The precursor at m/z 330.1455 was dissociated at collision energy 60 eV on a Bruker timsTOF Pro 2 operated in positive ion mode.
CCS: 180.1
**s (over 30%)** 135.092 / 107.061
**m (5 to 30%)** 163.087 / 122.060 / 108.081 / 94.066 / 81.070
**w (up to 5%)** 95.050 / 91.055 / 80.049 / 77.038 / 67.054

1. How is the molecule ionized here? [M+H]+
2. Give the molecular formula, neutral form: C17H19N3O4
3. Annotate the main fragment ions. 163.087 C9H11N2O+; 135.092 C8H11N2+; 122.060 C7H8NO+; 108.081 C7H10N+; 107.061 C6H7N2+; 94.066 C6H8N+; 91.055 C7H7+; 81.070 C6H9+
4. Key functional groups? carboxylic acid, amide, furan, pyrazole
5. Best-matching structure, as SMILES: O=C(O)C1c2ccoc2CCN1C(=O)Cc1n[nH]c2c1CCCC2
